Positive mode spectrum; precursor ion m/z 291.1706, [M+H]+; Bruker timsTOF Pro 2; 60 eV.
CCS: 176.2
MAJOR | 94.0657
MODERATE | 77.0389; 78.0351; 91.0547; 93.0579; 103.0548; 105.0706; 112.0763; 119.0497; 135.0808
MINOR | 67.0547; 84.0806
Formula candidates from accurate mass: C16H22N2O3 (+1.0 ppm), C9H22N8OS (-1.4 ppm), C10H23N6O2P (+4.5 ppm), C16H25ClF2 (+7.0 ppm); 14 CHNOPSFCl formulas within 10 ppm. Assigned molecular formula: C16H22N2O3. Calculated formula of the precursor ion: C16H23N2O3+. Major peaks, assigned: 119.0497 C8H7O+; 112.0763 C6H10NO+; 105.0706 C8H9+; 103.0548 C8H7+; 94.0657 C6H8N+; 93.0579 C6H7N+; 91.0547 C7H7+; 77.0389 C6H5+. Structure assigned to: rac-(3aR,5R,6aR)-N-{[4-(methoxymethyl)phenyl]methyl}-hexahydro-2H-furo[3,2-b]pyrrole-5-carboxamide. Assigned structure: COCc1ccc(CNC(=O)C2CC3OCCC3N2)cc1.
